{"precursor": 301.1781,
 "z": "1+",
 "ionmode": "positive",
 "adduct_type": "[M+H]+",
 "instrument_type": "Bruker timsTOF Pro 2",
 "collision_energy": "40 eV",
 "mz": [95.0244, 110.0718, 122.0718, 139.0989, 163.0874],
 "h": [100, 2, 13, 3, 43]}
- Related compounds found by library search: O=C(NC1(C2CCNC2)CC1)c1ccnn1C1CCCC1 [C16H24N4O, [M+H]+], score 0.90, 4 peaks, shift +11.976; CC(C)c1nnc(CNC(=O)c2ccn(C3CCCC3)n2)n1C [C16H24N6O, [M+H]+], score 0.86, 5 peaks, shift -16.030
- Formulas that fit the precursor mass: C13H25N4O2P (-2.3 ppm), C15H20N6O (+3.2 ppm), C15H28N2S2 (+4.8 ppm), C12H24N6OS (-8.0 ppm); 22 CHNOPSFCl formulas within 10 ppm
- Which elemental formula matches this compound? C15H20N6O
- Enter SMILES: C1CCCC1n1ccc(C(=O)NCc2nncn2C2CC2)n1
